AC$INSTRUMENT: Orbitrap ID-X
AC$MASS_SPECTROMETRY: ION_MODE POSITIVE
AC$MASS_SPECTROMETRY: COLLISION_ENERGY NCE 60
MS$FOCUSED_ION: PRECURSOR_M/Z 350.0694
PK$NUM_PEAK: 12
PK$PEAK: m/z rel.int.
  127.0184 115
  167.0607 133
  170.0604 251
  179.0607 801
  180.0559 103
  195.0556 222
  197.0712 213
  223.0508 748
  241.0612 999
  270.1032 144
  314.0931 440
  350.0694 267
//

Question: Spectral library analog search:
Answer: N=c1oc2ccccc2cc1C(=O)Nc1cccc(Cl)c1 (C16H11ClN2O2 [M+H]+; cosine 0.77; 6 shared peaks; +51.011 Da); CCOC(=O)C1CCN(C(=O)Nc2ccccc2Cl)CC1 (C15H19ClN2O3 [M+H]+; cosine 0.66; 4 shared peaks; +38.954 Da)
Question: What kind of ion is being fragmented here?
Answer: [M+H]+
Question: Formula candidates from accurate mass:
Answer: C12H17ClF4NO2P (-0.1 ppm), C19H12ClN3O2 (+0.9 ppm), C17H8FN5O3 (+2.9 ppm), C14H13Cl2N7 (+3.4 ppm), C9H18ClFN3O6P (+4.4 ppm); 51 CHNOPSFCl formulas within 5 ppm
Question: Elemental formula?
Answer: C19H12ClN3O2
Question: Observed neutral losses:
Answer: ClH (hydrogen chloride) to 314.0931
Question: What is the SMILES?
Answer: O=C(O)c1ccc2c(c1)nc(Nc1cccc(Cl)c1)c1ccncc12
Question: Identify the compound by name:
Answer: Silmitasertib
